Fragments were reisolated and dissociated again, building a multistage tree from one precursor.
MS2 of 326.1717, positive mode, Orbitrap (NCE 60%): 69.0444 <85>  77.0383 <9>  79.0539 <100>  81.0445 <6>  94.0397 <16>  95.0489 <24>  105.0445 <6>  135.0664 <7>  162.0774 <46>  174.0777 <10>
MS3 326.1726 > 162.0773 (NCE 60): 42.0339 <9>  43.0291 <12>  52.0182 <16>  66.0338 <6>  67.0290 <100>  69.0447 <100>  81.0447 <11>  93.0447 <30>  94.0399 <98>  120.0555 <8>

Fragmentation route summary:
C16H20N7O+ -(C9H12N2O)-> C7H8N5+
adduct	[M+H]+
formula	C16H19N7O
smiles	OC1CC(Cn2cccn2)CC1Nc1nccc(-n2ccnc2)n1
